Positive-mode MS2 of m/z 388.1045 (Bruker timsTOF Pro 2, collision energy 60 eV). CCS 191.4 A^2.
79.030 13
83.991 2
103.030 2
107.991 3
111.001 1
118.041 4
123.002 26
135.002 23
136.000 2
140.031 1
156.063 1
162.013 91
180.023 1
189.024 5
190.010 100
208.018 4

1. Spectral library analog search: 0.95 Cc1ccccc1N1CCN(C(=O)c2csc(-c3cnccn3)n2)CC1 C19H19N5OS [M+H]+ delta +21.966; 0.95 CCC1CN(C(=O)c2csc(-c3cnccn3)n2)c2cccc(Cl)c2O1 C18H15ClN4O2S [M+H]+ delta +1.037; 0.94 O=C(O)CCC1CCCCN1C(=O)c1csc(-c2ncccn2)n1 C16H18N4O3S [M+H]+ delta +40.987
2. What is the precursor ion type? [M+H]+
3. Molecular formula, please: C18H15F2N5OS
4. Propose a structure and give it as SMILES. O=C(c1csc(-c2cnccn2)n1)N1CCN(c2cc(F)ccc2F)CC1
